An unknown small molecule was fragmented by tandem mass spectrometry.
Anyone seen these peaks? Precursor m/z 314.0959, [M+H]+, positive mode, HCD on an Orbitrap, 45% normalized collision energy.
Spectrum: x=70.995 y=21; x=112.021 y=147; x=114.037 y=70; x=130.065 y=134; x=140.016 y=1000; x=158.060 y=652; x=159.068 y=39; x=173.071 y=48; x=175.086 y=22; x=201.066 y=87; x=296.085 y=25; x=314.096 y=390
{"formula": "C16H15N3O2S", "groups": "amide, pyridine, furan, thiazole", "smiles": "Cc1nc(C)c(C(=O)NCc2ccc(-c3ccco3)nc2)s1"}
